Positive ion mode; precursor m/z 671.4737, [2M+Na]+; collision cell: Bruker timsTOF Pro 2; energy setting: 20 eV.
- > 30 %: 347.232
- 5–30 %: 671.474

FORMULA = C18H32N2O3
RDBE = 4
